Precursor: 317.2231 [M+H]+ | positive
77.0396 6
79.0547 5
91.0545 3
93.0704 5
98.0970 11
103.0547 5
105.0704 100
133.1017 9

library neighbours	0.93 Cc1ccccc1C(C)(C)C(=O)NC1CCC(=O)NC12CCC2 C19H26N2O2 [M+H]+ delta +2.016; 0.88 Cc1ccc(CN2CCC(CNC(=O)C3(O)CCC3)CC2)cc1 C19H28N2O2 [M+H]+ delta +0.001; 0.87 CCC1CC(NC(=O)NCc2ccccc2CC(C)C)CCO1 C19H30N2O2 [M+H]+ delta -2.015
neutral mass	316.2151
candidate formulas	C19H28N2O2 (+2.4 ppm), C14H28F4N2O (+6.5 ppm), C12H25FN8O (+7.2 ppm), C14H26F2N6 (-9.1 ppm); 12 CHNOPSFCl formulas within 10 ppm
formula	C19H28N2O2
smiles	CC(=O)NCC1CCN(C(=O)C(C)(C)c2ccccc2C)CC1
instrument	Bruker timsTOF Pro 2
collision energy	60 eV
ccs	172.9
